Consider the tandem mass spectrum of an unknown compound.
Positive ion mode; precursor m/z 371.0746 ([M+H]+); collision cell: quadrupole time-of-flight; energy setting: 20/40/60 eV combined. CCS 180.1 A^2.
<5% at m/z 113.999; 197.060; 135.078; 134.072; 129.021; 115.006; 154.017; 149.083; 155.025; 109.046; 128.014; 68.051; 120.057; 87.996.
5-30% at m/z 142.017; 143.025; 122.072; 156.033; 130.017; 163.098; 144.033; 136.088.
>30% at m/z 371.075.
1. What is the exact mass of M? 370.0667
2. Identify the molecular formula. C15H16ClFN4O2S
3. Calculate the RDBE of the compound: 9
4. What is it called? 5-chloro-4-[4-(3-fluoro-4-methylbenzenesulfonyl)piperazin-1-yl]pyrimidine
5. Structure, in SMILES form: Cc1ccc(S(=O)(=O)N2CCN(c3ncncc3Cl)CC2)cc1F
